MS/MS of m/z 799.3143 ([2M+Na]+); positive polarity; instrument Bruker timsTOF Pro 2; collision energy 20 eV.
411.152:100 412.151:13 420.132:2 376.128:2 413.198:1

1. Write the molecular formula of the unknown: C19H19F3N6
2. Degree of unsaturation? 12
